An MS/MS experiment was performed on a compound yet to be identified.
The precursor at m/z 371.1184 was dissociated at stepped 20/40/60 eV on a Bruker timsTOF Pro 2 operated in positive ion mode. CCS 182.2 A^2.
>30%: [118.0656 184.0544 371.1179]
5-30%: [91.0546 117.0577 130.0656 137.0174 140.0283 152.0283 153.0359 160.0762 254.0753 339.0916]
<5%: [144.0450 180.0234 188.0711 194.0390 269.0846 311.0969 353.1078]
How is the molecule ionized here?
[M+H]+
Which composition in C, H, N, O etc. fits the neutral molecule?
C18H18N4O3S
Inferred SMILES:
COCc1nc(Cc2noc(C3Cc4ccccc4N3C(C)=O)n2)cs1
